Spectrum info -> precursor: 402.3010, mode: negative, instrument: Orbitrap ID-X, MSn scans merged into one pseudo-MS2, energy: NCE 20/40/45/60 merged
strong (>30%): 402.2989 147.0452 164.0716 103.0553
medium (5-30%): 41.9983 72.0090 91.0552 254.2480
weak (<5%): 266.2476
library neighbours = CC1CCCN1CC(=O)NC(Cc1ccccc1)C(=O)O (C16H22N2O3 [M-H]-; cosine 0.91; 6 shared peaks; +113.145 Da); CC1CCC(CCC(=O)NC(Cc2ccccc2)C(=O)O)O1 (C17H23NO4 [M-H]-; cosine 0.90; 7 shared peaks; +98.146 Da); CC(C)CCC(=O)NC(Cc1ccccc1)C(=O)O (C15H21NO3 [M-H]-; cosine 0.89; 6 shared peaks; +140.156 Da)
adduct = [M-H]-
formula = C25H41NO3
smiles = CC(C)CCCCCCCCCCCCC(=O)NC(Cc1ccccc1)C(=O)O
